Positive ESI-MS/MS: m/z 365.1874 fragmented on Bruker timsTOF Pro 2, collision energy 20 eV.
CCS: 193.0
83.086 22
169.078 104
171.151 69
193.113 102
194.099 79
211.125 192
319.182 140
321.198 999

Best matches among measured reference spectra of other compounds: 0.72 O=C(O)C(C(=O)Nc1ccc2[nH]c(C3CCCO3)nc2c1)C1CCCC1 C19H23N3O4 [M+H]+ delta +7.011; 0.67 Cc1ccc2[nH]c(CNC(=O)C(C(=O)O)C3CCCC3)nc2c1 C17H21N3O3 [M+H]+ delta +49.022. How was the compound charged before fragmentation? [M+H]+. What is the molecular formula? C19H25FN2O4. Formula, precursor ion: C19H26FN2O4+. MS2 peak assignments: 321.198 C18H26FN2O2+, 319.182 C18H24FN2O2+, 211.125 C11H16FN2O+, 194.099 C11H13FNO+, 193.113 C11H14FN2+, 169.078 C8H10FN2O+. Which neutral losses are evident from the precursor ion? CO2 (carbon dioxide) to 321.198; CH2O2 (formic acid (or H2O + CO)) to 319.182. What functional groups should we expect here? carboxylic acid; amide; benzene ring; aryl fluoride. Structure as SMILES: CC(=O)Nc1ccc(F)c(NC(=O)C(C)(CC(=O)O)C2CCCCC2)c1. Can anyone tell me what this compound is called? 3-cyclohexyl-3-[(5-acetamido-2-fluorophenyl)carbamoyl]-3-methylpropanoic acid.
